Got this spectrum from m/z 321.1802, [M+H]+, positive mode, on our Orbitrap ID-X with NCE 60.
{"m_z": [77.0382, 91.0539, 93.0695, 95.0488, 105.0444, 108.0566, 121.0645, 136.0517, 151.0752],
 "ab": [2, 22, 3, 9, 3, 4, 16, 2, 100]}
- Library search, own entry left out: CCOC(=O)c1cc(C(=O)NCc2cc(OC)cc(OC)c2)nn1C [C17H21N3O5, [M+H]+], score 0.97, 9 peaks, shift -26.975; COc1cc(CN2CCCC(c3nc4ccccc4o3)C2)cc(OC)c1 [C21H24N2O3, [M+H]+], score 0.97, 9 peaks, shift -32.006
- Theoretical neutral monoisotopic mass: 320.1736
- Give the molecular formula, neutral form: C17H24N2O4
- Interpreted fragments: 151.0752 C9H11O2+; 121.0645 C8H9O+; 108.0566 C7H8O+; 105.0444 C6H5N2+; 95.0488 C6H7O+; 91.0539 C7H7+
- Indicative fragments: 91.0539 = benzyl/tropylium, 77.0382 = phenyl
- Annotated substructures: amide; methoxy; tertiary amine; benzene ring; morpholine
- Inferred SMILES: COc1cc(CN2CCOC(C(=O)NC3CC3)C2)cc(OC)c1
- Chemical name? N-cyclopropyl-4-[(3,5-dimethoxyphenyl)methyl]morpholine-2-carboxamide
